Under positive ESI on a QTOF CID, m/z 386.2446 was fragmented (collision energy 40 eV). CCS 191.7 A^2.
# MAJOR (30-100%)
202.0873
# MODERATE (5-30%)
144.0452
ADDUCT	[M+H]+
CANDIDATE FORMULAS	C22H31N3O3 (+2.0 ppm), C13H36N7O2PS (-4.0 ppm), C17H32ClN7O (+4.2 ppm); 44 CHNOPSFCl formulas within 10 ppm
FORMULA	C22H31N3O3
GROUPS	amide; methoxy; tertiary amine; benzene ring; indole; piperidine; morpholine
SMILES	COCCn1cc(C(=O)N2CCC(CN3CCOCC3)CC2)c2ccccc21
